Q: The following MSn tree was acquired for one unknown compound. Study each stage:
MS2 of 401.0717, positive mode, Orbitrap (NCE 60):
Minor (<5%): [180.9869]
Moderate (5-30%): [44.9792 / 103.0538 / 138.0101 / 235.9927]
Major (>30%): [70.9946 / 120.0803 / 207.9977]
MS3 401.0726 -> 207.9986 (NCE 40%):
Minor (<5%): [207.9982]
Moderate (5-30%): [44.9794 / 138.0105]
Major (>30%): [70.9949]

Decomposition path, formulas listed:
C20H18ClN2O3S+ -(C10H11NO3)-> C10H7ClNS+
1. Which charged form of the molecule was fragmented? [M+H]+
2. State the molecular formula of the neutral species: C20H17ClN2O3S
3. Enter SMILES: O=C(Cc1csc(-c2ccc(Cl)cc2)n1)NC(Cc1ccccc1)C(=O)O
